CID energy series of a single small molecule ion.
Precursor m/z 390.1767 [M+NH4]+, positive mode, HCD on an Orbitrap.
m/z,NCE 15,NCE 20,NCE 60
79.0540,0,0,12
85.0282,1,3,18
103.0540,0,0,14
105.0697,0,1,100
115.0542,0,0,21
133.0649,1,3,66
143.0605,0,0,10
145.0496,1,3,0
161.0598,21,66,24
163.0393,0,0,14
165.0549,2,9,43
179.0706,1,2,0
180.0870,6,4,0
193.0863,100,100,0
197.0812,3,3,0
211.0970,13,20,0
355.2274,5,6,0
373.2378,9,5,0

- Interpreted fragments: 211.0970 C11H15O4+, 193.0863 C11H13O3+, 165.0549 C9H9O3+, 163.0393 C9H7O3+, 161.0598 C10H9O2+, 133.0649 C9H9O+, 115.0542 C9H7+, 103.0540 C8H7+
- Molecular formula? C17H24O9
- Compound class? Carbohydrates and carbohydrate conjugates
- Where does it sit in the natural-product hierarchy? Terpenoids / Monoterpenoids / Menthane monoterpenoids
- Name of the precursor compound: Syringin
- Structural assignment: COc1cc(C=CCO)cc(OC)c1OC1OC(CO)C(O)C(O)C1O
